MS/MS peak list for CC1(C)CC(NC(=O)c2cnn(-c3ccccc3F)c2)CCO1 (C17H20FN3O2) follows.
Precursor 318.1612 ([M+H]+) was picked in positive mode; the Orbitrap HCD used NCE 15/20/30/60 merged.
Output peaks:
41.039 : 2%
55.054 : 9%
56.049 : 5%
67.054 : 11%
69.070 : 23%
95.085 : 43%
113.096 : 9%
122.040 : 4%
134.040 : 4%
153.071 : 2%
161.051 : 3%
162.035 : 3%
163.067 : 9%
189.046 : 69%
206.072 : 100%
262.099 : 12%
318.161 : 14%
